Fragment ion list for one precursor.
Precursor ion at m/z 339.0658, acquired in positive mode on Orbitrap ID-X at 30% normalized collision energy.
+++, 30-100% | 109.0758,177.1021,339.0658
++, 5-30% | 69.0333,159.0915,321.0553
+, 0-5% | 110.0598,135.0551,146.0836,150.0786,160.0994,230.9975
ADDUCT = [M+H]+
FORMULA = C16H16Cl2N2O2
SMILES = Cc1ccc(NC(=O)CCCOc2ccc(Cl)cc2Cl)nc1
